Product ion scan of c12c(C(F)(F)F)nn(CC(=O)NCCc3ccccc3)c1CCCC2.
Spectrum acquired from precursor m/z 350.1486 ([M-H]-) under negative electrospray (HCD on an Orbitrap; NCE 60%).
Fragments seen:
68.9951 (100) (CF3-)
143.0606 (49) (C9H7N2-)
163.0666 (42) (C9H8FN2-)
350.1472 (23) (C18H19F3N3O-)
